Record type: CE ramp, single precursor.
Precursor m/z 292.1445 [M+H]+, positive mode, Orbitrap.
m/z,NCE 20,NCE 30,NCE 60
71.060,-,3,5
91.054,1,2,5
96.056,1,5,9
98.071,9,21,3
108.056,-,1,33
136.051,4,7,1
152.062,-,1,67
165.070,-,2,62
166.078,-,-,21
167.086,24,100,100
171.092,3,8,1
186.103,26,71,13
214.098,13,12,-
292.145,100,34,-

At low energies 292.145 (C18H18N3O+) dominates the spectrum; 167.086 (C13H11+) does so at high energies.
{"fragments": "214.098 C12H12N3O+, 186.103 C11H12N3+, 167.086 C13H11+, 166.078 C13H10+, 165.070 C13H9+, 108.056 C5H6N3+, 98.071 C4H8N3+", "formula": "C18H17N3O", "smiles": "Cn1cc(NC(=O)C(c2ccccc2)c2ccccc2)cn1"}
